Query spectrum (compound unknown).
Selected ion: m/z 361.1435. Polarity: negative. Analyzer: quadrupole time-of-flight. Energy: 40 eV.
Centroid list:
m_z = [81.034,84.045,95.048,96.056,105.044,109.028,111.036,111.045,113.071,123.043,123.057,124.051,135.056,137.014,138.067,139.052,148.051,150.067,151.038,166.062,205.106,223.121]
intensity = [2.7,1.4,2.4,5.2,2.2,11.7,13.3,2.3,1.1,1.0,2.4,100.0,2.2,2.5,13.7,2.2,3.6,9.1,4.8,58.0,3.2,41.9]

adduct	[M-H]-
formula	C16H19FN6O3
smiles	Cn1ccnc(NCC2CN(C(=O)Nc3ccncc3F)CCO2)c1=O
name	N-(3-fluoropyridin-4-yl)-2-{[(4-methyl-3-oxo-3,4-dihydropyrazin-2-yl)amino]methyl}morpholine-4-carboxamide
